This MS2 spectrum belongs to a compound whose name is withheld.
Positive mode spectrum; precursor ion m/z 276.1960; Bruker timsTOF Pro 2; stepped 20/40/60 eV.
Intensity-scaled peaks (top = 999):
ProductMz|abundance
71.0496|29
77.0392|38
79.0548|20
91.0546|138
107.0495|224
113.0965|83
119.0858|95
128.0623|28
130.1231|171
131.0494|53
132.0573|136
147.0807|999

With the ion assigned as [M+H]+, the free molecule has mass 276.1960 - 1.0073 = 275.1887.
A 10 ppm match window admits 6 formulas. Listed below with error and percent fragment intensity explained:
C17H25NO2 +0.7 ppm, 98%
C14H26FNO3 -3.4 ppm, 14%
C10H22FN7O +6.3 ppm, 23%
Given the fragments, C17H25NO2 is the most plausible formula (+0.7 ppm; RDBE 6).
Assigned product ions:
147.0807 C10H11O+, loss of C7H15NO
132.0573 C9H8O+, loss of C8H18NO
130.1231 C7H16NO+, loss of C10H10O
119.0858 C9H11+, loss of C8H15NO2
113.0965 C7H13O+, loss of C10H13NO
107.0495 C7H7O+, loss of C10H19NO; hydroxybenzyl
91.0546 C7H7+, loss of C10H19NO2; benzyl/tropylium
Output: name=8-{[1-(oxolan-2-yl)propyl]amino}-5,6,7,8-tetrahydronaphthalen-2-ol; formula=C17H25NO2; smiles=CCC(NC1CCCc2ccc(O)cc21)C1CCCO1
